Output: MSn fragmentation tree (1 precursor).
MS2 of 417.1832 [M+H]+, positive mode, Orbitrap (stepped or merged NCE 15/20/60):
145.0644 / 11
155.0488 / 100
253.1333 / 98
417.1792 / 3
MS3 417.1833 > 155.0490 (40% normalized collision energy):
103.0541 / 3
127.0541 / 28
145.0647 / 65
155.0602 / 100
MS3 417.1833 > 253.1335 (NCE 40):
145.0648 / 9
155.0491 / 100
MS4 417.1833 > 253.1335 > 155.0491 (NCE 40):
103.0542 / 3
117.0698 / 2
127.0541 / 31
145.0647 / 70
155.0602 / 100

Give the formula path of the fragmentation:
C23H22FN6O+ -(C12H15FN6)-> C11H7O+
C23H22FN6O+ -(C7H5FN4)-> C16H17N2O+ -(C5H10N2)-> C11H7O+
What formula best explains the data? C23H21FN6O. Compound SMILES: O=C(c1cccc2ccccc12)N1CCN(Cc2nnnn2-c2cccc(F)c2)CC1.
